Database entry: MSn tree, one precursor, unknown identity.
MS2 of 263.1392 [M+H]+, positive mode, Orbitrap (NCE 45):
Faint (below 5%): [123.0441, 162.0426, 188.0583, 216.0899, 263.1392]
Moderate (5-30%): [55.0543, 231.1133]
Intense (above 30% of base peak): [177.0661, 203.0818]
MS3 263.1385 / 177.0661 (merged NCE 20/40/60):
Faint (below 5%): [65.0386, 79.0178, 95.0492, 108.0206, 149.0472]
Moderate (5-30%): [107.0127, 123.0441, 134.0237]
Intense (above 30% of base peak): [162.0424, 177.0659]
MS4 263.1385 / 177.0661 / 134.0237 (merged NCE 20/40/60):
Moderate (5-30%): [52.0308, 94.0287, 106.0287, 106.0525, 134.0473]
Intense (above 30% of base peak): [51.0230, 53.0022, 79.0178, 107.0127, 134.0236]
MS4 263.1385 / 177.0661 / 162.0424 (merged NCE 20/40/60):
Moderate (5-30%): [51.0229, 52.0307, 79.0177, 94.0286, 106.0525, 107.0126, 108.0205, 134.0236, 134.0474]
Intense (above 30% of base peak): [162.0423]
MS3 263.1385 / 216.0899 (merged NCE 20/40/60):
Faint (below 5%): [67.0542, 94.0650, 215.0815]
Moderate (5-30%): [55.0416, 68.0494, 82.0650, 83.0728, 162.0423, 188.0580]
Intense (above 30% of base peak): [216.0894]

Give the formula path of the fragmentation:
C14H19N2O3+, minus C5H10O gives C9H9N2O2+, minus C2H5N gives C7H4NO2+
C14H19N2O3+, minus C5H10O gives C9H9N2O2+, minus CH3 gives C8H6N2O2+
C14H19N2O3+, minus C2H7O gives C12H12N2O2+
Which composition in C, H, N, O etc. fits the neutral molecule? C14H18N2O3
Best-matching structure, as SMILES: c12ccc(OC)cc1nc(N1CCC(OC)CC1)o2
